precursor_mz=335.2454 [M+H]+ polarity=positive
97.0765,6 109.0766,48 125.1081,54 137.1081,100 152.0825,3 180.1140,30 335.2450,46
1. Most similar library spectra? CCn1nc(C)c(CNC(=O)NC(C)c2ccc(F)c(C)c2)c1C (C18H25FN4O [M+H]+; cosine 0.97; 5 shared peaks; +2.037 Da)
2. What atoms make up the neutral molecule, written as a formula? C18H30N4O2
3. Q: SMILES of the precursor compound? N(C(=O)NCc1c(C)nn(CC)c1C)C1CC(OCC)C12CCC2
4. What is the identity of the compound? 3-{3-ethoxyspiro[3.3]heptan-1-yl}-1-[(1-ethyl-3,5-dimethyl-1H-pyrazol-4-yl)methyl]urea
5. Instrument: Bruker timsTOF Pro 2
6. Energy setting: 20/40/60 eV combined
7. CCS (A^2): 190.3
